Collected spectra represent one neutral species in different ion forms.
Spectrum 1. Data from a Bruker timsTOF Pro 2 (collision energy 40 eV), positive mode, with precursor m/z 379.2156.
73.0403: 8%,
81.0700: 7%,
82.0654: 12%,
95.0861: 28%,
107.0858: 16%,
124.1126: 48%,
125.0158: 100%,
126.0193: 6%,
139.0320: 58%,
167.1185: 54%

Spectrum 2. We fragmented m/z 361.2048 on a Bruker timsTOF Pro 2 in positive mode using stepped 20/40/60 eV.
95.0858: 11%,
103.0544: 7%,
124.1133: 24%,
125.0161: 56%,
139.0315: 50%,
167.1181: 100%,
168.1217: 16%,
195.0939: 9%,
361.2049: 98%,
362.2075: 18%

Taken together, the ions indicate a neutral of 378.2083 from 379.2156 as [M+H]+, 378.2081 from 361.2048 as [M+H-H2O]+.
1. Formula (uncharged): C21H31ClN2O2
2. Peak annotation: from the [M+H-H2O]+ precursor, 167.1181 C9H15N2O+; 139.0315 C8H8Cl+; 125.0161 C7H6Cl+; 124.1133 C8H14N+; 95.0858 C7H11+
3. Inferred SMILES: CC(C)(C)CC(NC(=O)N1CCC(O)(C2CC2)CC1)c1ccc(Cl)cc1
